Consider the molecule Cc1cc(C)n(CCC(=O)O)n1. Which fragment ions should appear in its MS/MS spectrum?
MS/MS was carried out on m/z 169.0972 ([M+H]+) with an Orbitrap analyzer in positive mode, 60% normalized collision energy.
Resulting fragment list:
<mz_values>42.0338 45.0334 55.0177 56.0493 68.0492 69.0446 73.0282 79.0540 82.0650 83.0602 97.0758 109.0758</mz_values>
<intensity_values>0.058 0.029 0.529 0.134 0.095 0.040 0.057 0.027 0.025 0.034 1.000 0.094</intensity_values>
<annotation>"" "C2H5O+" "C3H3O+" "" "" "" "C3H5O2+" "" "" "C4H7N2+" "C5H9N2+" "C6H9N2+"</annotation>
